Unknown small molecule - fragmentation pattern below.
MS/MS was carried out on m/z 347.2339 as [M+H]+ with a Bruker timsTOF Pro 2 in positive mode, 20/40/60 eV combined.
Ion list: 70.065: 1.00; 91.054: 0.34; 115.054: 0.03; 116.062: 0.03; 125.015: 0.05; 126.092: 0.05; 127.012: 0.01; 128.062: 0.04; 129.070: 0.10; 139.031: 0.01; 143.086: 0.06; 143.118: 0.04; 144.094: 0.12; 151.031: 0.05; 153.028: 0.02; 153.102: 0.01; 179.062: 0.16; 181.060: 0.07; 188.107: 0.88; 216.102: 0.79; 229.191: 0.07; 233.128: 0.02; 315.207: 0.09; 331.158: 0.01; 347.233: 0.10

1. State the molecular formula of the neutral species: C20H30N2O3
2. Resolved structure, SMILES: COC(CNC(=O)C1CCCN1C(=O)Cc1ccccc1)C(C)(C)C
